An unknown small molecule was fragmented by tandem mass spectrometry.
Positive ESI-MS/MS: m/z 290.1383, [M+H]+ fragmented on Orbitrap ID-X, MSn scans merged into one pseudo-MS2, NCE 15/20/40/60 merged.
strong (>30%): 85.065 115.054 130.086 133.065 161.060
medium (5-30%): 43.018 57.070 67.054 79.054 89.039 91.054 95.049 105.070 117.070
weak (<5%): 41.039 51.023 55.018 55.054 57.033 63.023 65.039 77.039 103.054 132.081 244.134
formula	C16H19NO4
smiles	OC(=O)C1(NC(=O)C2CCCCO2)CCc2ccccc21
